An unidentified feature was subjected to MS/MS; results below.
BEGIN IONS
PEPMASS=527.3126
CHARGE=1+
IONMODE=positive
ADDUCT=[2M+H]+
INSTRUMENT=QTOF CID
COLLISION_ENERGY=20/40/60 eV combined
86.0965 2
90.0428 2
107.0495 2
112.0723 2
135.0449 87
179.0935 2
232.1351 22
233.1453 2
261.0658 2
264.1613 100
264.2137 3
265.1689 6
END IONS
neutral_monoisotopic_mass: 263.1521. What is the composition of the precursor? C30H43N2O6+. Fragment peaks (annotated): 264.1613 C15H22NO3+; 232.1351 C14H18NO2+; 135.0449 C8H7O2+. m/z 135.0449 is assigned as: C8H7O2+. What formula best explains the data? C15H21NO3. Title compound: [3-(4-methoxyazepane-1-carbonyl)phenyl]methanol. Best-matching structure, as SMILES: COC1CCCN(C(=O)c2cccc(CO)c2)CC1.
